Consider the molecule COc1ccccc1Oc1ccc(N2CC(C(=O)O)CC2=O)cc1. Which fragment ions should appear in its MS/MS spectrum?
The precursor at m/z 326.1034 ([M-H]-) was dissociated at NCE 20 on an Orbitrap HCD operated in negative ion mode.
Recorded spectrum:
(99.008, 55) (C4H3O3-); (282.113, 44) (C17H16NO3-); (296.092, 9) (C17H14NO4-); (326.103, 100) (C18H16NO5-)
